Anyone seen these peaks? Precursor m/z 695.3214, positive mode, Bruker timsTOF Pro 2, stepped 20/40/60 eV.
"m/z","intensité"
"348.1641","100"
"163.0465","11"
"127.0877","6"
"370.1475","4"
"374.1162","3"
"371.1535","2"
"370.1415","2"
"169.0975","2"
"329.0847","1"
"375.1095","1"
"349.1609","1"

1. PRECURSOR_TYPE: [2M+H]+
2. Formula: C14H20F3N5O2
3. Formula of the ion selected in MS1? C28H41F6N10O4+
4. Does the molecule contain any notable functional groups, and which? amide; urea; pyrazole; trifluoromethyl
5. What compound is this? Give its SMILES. CC(=O)N1CCCN(C(=O)NC(c2cnn(C)c2)C(F)(F)F)CC1
